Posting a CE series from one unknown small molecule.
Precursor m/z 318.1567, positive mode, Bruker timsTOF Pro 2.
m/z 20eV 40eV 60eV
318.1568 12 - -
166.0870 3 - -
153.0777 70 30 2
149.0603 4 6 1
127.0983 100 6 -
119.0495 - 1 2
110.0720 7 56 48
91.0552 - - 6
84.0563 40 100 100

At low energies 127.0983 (C5H11N4+) dominates the spectrum; 84.0563 (C3H6N3+) does so at high energies.
{"adduct": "[M+H]+", "formula": "C15H19N5O3", "name": "3-[2-(1,3-dioxaindan-5-yl)ethyl]-1-[1-(4-methyl-4H-1,2,4-triazol-3-yl)ethyl]urea", "smiles": "CC(NC(=O)NCCc1ccc2c(c1)OCO2)c1nncn1C"}
